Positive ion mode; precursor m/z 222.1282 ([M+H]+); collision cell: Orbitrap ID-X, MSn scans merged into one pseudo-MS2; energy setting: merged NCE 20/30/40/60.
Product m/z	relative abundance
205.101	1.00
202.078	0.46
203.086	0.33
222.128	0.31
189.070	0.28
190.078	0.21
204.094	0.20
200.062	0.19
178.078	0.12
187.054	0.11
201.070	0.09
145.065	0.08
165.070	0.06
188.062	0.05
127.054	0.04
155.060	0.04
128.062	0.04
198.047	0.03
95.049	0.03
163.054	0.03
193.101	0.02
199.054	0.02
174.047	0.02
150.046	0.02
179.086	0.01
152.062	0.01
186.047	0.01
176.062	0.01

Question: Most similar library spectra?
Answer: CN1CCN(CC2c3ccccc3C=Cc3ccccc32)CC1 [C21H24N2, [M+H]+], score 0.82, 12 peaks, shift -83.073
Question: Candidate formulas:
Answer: C16H15N (+2.1 ppm), C13H16FNO (-3.0 ppm), C6H13F2N7 (+4.0 ppm)
Question: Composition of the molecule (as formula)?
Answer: C16H15N
Question: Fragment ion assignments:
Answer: 205.101 C16H13+; 190.078 C15H10+; 189.070 C15H9+
Question: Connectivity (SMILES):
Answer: CC12NC(Cc3ccccc31)c1ccccc12
